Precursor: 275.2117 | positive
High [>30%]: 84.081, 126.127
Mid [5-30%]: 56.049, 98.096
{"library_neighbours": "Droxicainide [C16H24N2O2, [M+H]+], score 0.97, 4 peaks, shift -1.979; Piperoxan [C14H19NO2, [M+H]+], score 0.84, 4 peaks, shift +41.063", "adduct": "[M+H]+", "formula": "C17H26N2O", "class": "Amino acids, peptides, and analogues", "name": "Ropivacaine", "smiles": "CCCN1CCCCC1C(=O)Nc1c(C)cccc1C", "instrument": "Orbitrap ID-X", "collision_energy": "60% (normalized)"}
